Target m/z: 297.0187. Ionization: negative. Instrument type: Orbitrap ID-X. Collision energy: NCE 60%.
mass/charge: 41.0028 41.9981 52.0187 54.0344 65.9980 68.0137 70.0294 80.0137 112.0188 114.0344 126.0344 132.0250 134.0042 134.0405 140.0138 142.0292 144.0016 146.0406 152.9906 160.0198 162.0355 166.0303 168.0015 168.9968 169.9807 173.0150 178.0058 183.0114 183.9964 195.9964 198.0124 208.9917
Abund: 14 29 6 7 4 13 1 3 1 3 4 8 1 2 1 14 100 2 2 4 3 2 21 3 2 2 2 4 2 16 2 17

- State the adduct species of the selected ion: [M-H]-
- State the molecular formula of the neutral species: C11H8ClFN4O3
- Which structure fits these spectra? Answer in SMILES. O=C(O)Cn1cc(C(=O)Nc2ccc(Cl)c(F)c2)nn1
